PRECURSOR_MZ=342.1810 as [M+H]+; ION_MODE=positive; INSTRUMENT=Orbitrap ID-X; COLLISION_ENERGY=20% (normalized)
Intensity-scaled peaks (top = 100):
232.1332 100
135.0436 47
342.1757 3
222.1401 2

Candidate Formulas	C19H23N3O3 (-0.6 ppm), C16H27ClF3NO (+1.2 ppm), C14H26F3N3OS (-3.4 ppm); 19 CHNOPSFCl formulas within 5 ppm
Formula	C19H23N3O3
Fragments	232.1332 C14H18NO2+; 135.0436 C8H7O2+
Smiles	COc1ccccc1C(=O)N1CCCC(COc2ncc(C)cn2)C1
